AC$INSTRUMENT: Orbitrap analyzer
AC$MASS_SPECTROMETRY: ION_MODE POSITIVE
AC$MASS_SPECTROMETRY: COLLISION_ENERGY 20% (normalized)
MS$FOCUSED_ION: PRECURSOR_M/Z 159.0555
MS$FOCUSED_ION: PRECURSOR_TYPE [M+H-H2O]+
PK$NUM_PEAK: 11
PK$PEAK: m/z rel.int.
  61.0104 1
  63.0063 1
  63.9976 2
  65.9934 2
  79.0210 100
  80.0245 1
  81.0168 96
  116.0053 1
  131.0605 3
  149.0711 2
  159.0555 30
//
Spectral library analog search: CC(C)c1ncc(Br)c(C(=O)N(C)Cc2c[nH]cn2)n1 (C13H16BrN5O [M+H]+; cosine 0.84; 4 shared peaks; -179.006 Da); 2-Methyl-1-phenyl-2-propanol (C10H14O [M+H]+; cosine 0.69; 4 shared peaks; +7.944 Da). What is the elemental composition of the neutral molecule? C9H8N2O2. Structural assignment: Cc1ccn2cnc(C(=O)O)c2c1.
